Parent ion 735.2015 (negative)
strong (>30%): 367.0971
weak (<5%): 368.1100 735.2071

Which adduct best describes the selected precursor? [2M-H]-. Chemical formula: C16H20N2O6S. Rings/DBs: 8. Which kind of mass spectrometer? Bruker timsTOF Pro 2. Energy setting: 20 eV. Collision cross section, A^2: 250.3.
